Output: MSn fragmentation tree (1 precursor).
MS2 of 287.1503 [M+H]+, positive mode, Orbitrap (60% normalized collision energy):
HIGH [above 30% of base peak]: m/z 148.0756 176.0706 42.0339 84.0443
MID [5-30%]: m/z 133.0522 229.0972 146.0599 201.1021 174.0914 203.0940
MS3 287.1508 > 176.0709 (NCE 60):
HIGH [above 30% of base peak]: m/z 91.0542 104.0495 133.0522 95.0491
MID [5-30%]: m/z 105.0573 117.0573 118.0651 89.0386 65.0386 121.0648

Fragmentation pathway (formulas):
C15H19N4O2+ -(C5H9N3)-> C10H10NO2+
FORMULA: C15H18N4O2
SMILES: COc1ccc2c(c1)CCCCN2C(=O)c1cn(C)nn1
